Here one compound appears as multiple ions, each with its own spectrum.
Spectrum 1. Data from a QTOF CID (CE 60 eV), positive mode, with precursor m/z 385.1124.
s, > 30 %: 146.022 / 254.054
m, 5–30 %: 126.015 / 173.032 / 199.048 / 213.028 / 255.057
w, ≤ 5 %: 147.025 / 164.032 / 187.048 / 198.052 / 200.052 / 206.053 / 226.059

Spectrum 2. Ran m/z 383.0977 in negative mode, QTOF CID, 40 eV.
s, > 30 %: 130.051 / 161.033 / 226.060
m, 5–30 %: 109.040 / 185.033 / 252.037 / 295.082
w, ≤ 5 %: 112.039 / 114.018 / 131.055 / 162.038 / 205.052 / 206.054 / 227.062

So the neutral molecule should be 384.1051 from 385.1124 as [M+H]+, 384.1050 from 383.0977 as [M-H]-.
{"formula": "C16H15F3N4O4", "fragments": "from the [M-H]- precursor, 295.082 C13H10F3N4O-; 226.060 C10H7F3N3-; 206.054 C10H6F2N3-; 130.051 C5H8NO3-; 109.040 C5H5N2O-", "smiles": "Cc1c(C(=O)N2CCOC(C(=O)O)C2)cnn1-c1ccc(C(F)(F)F)cn1"}
